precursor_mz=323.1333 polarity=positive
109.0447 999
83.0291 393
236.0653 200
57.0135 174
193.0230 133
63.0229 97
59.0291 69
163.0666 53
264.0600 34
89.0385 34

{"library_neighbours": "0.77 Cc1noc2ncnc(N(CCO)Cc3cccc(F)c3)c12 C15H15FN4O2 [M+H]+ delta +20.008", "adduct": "[M+H]+", "neutral_mass": "322.1264", "formula": "C15H19FN4OS", "smiles": "CC(C)NC(=O)CN(C)c1nnc(Cc2ccc(F)cc2)s1", "instrument": "Orbitrap ID-X, MSn scans merged into one pseudo-MS2", "collision_energy": "merged NCE 20/30/40/60"}
